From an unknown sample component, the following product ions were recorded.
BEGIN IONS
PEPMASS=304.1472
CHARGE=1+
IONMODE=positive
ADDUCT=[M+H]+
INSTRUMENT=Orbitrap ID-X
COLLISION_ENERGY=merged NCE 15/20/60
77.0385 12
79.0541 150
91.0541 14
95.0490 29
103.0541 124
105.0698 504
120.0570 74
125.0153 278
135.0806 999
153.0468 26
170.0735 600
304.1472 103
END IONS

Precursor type [M+H]+; M(neutral) = 304.1472 - 1.0073 = 303.1399 Da.
My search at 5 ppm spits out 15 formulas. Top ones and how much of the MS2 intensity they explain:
C13H19F2N3O3 +1.6 ppm, 100%
C18H22ClNO +3.1 ppm, 100%
C17H22NO2P +3.7 ppm, 100%
The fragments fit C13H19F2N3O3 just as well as C18H22ClNO, but the true formula is C18H22ClNO (+3.1 ppm, RDBE 8).
Given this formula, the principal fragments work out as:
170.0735 C9H13ClN+, loss of C9H10O
135.0806 C9H11O+, loss of C9H12ClN
125.0153 C7H6Cl+, loss of C11H17NO; chlorobenzyl
105.0698 C8H9+, loss of C10H14ClNO
103.0541 C8H7+, loss of C10H16ClNO
79.0541 C6H7+, loss of C12H16ClNO
Structural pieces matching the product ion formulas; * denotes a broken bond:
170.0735 *NCCCc1ccccc1Cl
135.0806 *C(C)c1cccc(OC)c1
125.0153 *Cc1ccccc1Cl
Confirmed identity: Tecalcet, C18H22ClNO, COc1cccc(C(C)NCCCc2ccccc2Cl)c1
